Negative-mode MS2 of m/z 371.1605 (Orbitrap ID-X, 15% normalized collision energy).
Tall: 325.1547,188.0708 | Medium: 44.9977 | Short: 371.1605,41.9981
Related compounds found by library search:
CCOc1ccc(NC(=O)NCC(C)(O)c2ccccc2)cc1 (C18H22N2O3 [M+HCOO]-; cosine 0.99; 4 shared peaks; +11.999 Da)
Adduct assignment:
[M+HCOO]-
What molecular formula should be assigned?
C19H22N2O3
Identify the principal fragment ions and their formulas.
325.1547 C19H21N2O3-; 188.0708 C11H10NO2-
Which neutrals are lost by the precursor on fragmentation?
CH2O2 (formic acid from the adduct) to 325.1547
Annotated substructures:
alcohol; urea; benzene ring
In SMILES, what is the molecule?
CCOc1ccc(NC(=O)NCC2(O)Cc3ccccc3C2)cc1
